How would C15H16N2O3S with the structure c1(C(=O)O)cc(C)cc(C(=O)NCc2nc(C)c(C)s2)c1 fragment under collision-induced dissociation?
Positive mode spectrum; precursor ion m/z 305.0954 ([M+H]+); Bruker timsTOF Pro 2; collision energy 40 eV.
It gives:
mass/charge:
70.9960, 77.0393, 79.0546, 85.0116, 86.0193, 99.0270, 107.0498, 126.0377, 135.0443, 163.0394
norm. int.:
6, 10, 13, 7, 23, 2, 9, 100, 50, 65
CCS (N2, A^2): 176.9
